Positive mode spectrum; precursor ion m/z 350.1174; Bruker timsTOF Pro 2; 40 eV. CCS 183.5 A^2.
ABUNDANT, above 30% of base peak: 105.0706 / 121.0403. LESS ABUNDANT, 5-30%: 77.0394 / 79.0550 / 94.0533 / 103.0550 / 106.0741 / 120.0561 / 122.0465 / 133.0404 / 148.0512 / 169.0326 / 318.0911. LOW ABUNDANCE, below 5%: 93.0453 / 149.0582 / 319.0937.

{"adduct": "[M+H]+", "formula": "C16H19N3O4S", "precursor_ion": "C16H20N3O4S+", "fragments": "318.0911 C15H16N3O3S+; 133.0404 C7H5N2O+; 121.0403 C6H5N2O+; 105.0706 C8H9+; 103.0550 C8H7+; 94.0533 C5H6N2+; 79.0550 C6H7+; 77.0394 C6H5+", "smiles": "CCc1ccccc1S(=O)(=O)N1CC(c2cc(C(=O)OC)[nH]n2)C1"}
